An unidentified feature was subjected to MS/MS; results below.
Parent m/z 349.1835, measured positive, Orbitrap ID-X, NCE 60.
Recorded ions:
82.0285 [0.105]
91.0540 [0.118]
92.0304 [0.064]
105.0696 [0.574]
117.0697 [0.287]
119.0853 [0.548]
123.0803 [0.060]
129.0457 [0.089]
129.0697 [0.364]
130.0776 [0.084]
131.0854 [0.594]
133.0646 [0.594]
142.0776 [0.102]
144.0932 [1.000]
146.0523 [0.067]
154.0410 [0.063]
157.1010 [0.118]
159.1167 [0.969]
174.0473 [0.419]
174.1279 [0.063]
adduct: [M+H]+
neutral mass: 348.1762
precursor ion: C18H23F2N4O+
diagnostic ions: 91.0540 = benzyl/tropylium
formula: C18H22F2N4O
rdbe: 9
smiles: Cc1cc(C)cc(C2CCN(C(=O)Nc3cnn(CC(F)F)c3)C2)c1
